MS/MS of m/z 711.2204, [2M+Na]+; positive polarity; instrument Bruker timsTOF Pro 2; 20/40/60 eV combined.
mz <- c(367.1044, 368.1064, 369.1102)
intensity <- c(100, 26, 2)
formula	C16H16F4N2O2
